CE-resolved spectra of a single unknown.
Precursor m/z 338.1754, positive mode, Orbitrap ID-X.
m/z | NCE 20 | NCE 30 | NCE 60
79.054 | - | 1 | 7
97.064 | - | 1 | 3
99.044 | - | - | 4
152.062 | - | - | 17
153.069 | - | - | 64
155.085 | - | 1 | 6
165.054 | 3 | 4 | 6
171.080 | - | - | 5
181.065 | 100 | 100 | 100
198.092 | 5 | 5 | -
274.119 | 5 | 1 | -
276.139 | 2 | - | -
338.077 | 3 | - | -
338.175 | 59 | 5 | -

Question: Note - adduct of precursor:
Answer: [M+H]+
Question: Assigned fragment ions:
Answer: 181.065 C13H9O+; 153.069 C12H9+; 152.062 C12H8+
Question: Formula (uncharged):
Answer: C21H23NO3
Question: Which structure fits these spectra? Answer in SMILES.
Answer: O=C(NC1CCC2OCCOC2C1)c1ccc(-c2ccccc2)cc1
